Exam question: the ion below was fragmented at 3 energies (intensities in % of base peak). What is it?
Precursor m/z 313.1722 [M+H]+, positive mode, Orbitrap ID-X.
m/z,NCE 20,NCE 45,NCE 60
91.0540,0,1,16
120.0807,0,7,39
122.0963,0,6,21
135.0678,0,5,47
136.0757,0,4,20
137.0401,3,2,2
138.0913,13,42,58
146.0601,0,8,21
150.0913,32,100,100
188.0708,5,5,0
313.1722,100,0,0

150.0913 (C9H12NO+) becomes the base peak at high energy, while 313.1722 (C16H23F2N2O2+) holds that role at low energy.
- Molecular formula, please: C16H22F2N2O2
- Please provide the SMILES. COc1nc(C)cc(C)c1CNC(=O)C1CCC(F)(F)CC1
- Known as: 4,4-difluoro-N-[(2-methoxy-4,6-dimethylpyridin-3-yl)methyl]cyclohexane-1-carboxamide
